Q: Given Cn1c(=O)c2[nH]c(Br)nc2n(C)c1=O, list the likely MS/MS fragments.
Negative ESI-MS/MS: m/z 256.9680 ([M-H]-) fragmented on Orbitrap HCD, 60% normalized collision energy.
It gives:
64.007 50
78.010 41
78.919 1000
106.005 26
163.026 34
171.952 118
199.946 274
212.918 22
212.942 33
241.944 266
256.967 47
